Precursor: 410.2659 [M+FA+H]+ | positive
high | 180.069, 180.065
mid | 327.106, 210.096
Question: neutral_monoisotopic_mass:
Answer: 363.2522
Question: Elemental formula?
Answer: C20H33N3O3
Question: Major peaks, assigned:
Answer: 180.065 C9H10NO3+
Question: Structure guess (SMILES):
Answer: CC1CCN(C(CNC(=O)c2coc(C3CCOCC3)n2)C(C)C)CC1
Question: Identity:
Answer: N-[3-methyl-2-(4-methylpiperidin-1-yl)butyl]-2-(oxan-4-yl)-1,3-oxazole-4-carboxamide
Question: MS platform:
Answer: Bruker timsTOF Pro 2
Question: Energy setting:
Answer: stepped 20/40/60 eV
Question: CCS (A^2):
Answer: 208.5
